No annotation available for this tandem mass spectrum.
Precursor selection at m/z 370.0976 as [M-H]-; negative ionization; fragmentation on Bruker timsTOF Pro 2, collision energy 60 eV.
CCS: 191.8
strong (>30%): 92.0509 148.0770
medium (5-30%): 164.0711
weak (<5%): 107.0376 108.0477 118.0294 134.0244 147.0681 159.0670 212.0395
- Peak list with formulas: 148.0770 C9H10NO-; 118.0294 C7H4NO-; 92.0509 C6H6N-
- Give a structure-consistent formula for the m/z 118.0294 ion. C7H4NO-
- Anyone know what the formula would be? C17H17N5O3S
- Connectivity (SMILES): CCC(=O)Nc1ccc(S(=O)(=O)Nc2cc(-c3ccncc3)n[nH]2)cc1
